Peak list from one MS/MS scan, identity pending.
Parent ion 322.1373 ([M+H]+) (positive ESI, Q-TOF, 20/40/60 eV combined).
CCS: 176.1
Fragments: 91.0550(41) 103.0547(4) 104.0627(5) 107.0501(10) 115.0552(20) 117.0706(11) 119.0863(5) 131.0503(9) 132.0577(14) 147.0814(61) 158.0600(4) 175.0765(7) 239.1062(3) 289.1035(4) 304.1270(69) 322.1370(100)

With [M+H]+ as the ion type, we get M = 322.1373 - 1.0073 = 321.1300.
formula_candidates=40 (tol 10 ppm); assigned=C16H17F2N3O2; error=+3.6 ppm; rdbe=9
Annotated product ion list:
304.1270 C16H16F2N3O+, loss of water (H2O)
289.1035 C15H13F2N3O+, loss of CH5O
175.0765 C11H11O2+, loss of C5H7F2N3
158.0600 C10H8NO+, loss of C6H10F2N2O
103.0547 C8H7+, loss of C8H11F2N3O2
Record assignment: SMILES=COc1cccc(C2(C(=O)Nc3ccn(CC(F)F)n3)CC2)c1; formula=C16H17F2N3O2
